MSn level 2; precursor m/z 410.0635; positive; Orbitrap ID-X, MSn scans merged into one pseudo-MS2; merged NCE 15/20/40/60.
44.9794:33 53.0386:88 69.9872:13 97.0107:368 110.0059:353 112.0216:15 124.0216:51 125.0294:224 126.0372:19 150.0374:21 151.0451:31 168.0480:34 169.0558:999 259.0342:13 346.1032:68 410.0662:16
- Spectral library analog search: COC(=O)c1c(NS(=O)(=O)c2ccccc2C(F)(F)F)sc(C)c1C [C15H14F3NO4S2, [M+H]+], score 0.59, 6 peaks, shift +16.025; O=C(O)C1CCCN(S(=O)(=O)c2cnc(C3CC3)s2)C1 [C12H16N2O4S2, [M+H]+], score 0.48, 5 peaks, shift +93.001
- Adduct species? [M+H]+
- MONOISOTOPIC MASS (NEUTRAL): 409.0566
- Candidate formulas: C14H21Cl2N5OS2 (-0.6 ppm), C20H7N7O4 (+0.7 ppm), C17H16FN3O4S2 (-1.0 ppm), C11H19Cl2F2N5O3S (+2.1 ppm); 119 CHNOPSFCl formulas within 5 ppm
- Proposed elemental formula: C17H16FN3O4S2
- Note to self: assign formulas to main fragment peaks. 169.0558 C8H11NOS+, 168.0480 C8H10NOS+, 151.0451 C8H9NS+, 125.0294 C6H7NS+, 124.0216 C6H6NS+, 110.0059 C5H4NS+, 53.0386 C4H5+
- In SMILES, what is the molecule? O=c1[nH]ccc2cc(F)c(NS(=O)(=O)c3ccc(N4CCC(O)C4)s3)cc12
